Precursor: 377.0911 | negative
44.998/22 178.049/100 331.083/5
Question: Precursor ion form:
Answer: [M+HCOO]-
Question: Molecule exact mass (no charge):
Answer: 332.0928
Question: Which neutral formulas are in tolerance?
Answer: C8H19ClFN6O3P (0.0 ppm), C17H17ClN2O3 (+0.4 ppm), C12H18Cl2N6O (+3.0 ppm); 37 CHNOPSFCl formulas within 5 ppm
Question: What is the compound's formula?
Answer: C17H17ClN2O3
Question: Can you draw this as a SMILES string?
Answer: c1(CNC(=O)C2CC(=O)N(c3ccc(C)c(Cl)c3)C2)ccco1
Question: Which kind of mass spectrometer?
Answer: Orbitrap ID-X
Question: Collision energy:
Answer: 15% (normalized)
